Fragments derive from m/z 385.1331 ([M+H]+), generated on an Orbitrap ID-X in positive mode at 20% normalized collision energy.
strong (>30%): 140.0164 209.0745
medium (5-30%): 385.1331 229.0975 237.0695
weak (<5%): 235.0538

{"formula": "C19H20N4O3S", "smiles": "c1(C)nc(C)c(C(=O)N2CCCC2c2nc(-c3ccc(OC)cc3)no2)s1", "name": "5-[1-(2,4-DIMETHYL-1,3-THIAZOLE-5-CARBONYL)PYRROLIDIN-2-YL]-3-(4-METHOXYPHENYL)-1,2,4-OXADIAZOLE"}
